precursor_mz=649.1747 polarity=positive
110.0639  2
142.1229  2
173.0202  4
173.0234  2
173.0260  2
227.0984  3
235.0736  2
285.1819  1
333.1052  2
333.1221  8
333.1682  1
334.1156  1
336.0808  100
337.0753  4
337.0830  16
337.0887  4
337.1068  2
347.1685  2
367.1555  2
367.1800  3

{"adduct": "[2M+Na]+", "neutral_mass": "313.0926", "formula": "C15H14F3NO3", "smiles": "O=C(O)C1CC2CCC1N2C(=O)c1ccc(C(F)F)cc1F", "instrument": "Bruker timsTOF Pro 2", "collision_energy": "60 eV", "ccs": "242.7"}
